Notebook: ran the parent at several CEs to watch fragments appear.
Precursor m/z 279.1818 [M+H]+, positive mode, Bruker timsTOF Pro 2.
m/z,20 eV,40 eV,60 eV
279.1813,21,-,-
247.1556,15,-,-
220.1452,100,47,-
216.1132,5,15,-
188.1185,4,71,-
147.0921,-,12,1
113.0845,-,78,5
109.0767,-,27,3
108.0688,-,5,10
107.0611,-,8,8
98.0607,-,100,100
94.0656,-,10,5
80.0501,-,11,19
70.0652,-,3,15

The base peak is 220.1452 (C12H18N3O+) when the collision energy is low and 98.0607 (C5H8NO+) when it is high.
Q: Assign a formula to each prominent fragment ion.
247.1556 C13H19N4O+, 220.1452 C12H18N3O+, 216.1132 C12H14N3O+, 188.1185 C11H14N3+, 147.0921 C9H11N2+, 109.0767 C6H9N2+, 108.0688 C6H8N2+, 98.0607 C5H8NO+
Proposed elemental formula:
C14H22N4O2
Elucidated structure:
CNC(=O)C1(COC)CCCN1Cc1ncc(C)cn1
